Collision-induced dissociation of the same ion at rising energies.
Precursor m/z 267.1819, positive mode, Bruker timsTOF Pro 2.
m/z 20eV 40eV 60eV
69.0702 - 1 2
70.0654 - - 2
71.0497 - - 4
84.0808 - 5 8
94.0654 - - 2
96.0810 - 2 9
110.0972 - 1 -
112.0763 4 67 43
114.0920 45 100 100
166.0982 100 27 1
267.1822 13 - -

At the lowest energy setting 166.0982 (C8H12N3O+) is the base peak; at the highest, 114.0920 (C6H12NO+) is.
{"adduct": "[M+H]+", "fragments": "166.0982 C8H12N3O+; 114.0920 C6H12NO+; 112.0763 C6H10NO+", "formula": "C13H22N4O2", "smiles": "OC1CCN(Cc2nnc(N3CCCCC3)o2)CC1"}
